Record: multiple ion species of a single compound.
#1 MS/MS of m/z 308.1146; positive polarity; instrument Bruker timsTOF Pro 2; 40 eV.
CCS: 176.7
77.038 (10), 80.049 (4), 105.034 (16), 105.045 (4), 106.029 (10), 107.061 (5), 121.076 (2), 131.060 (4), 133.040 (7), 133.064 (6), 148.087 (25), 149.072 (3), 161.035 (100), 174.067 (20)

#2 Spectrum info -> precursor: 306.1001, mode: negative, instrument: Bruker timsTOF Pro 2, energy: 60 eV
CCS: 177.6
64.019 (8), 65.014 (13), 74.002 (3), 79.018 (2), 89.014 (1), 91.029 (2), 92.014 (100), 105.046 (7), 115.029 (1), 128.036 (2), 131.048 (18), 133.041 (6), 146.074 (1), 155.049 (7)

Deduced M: 307.1073 from 308.1146 as [M+H]+; 307.1074 from 306.1001 as [M-H]-.
Provide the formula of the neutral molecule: C16H13N5O2
Main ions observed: from the [M+H]+ precursor, 174.067 C9H8N3O+; 161.035 C8H5N2O2+; 148.087 C8H10N3+; 133.040 C7H5N2O+; 77.038 C6H5+
Deduced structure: Cn1ncc2ccc(NC(=O)c3cc(-c4ccco4)[nH]n3)cc21
